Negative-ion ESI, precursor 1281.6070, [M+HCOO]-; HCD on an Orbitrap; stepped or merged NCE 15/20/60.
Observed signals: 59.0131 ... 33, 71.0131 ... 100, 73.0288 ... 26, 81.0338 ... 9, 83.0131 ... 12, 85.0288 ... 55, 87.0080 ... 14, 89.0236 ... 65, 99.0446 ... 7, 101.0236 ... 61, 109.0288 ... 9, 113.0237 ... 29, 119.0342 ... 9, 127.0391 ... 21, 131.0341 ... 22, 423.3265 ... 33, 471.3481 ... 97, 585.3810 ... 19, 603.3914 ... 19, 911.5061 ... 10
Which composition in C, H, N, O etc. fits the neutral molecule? C59H96O27. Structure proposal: CC1OC(OC2C(OC3CCC4(C)C(CCC5(C)C4CC=C4C6CC(C)(C)CCC6(C(=O)OC6OC(COC7OC(CO)C(O)C(O)C7O)C(O)C(O)C6O)CCC45C)C3(C)CO)OCC(O)C2O)C(O)C(OC2OC(CO)C(O)C(O)C2O)C1O. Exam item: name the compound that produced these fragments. Macranthoidin A. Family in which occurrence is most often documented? Caprifoliaceae.
